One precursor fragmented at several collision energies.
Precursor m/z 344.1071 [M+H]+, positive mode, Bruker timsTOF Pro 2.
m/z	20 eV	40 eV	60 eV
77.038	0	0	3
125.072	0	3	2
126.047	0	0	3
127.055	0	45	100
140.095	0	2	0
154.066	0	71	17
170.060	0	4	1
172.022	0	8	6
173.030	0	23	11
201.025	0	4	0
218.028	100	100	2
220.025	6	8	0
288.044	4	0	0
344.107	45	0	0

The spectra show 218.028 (C11H8NO2S+) as the strongest signal at low energy, with 127.055 (C10H7+) taking its place at high energy.
1. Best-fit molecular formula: C17H17N3O3S
2. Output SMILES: CC(C)(C)c1noc(CN2c3cccc4cccc(c34)S2(=O)=O)n1
